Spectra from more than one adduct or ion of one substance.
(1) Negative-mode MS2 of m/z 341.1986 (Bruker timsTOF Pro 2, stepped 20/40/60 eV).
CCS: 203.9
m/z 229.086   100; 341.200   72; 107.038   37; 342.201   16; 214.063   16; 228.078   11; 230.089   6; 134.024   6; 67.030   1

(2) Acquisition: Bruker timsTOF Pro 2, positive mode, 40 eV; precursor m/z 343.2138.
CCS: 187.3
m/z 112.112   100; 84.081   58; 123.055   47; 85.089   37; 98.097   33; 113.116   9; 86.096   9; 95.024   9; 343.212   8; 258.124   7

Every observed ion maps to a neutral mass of 342.2059 from 341.1986 as [M-H]-, 342.2065 from 343.2138 as [M+H]+.
1. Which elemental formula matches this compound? C19H26N4O2
2. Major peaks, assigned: from the [M-H]- precursor, 229.086 C12H11N3O2-; 228.078 C12H10N3O2-; 214.063 C11H8N3O2-; 134.024 C7H4NO2-
3. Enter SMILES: CCn1cc(C(=O)Nc2ccc(OCCN3CCC(C)C3)cc2)cn1
